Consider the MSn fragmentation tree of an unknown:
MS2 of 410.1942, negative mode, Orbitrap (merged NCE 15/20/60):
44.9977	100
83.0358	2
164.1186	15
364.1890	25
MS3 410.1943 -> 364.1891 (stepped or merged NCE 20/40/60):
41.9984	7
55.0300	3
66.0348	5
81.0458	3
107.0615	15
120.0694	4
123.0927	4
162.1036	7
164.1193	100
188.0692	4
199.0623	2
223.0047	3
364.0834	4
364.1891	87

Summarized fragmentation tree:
C20H24N7O3- -(CH2O2)-> C19H22N7O-
Ion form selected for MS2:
[M+HCOO]-
So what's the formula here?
C19H23N7O
Propose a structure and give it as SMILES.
Cc1[nH]ncc1C1CCN(C(=O)Nc2cccc(-c3ncn(C)n3)c2)CC1
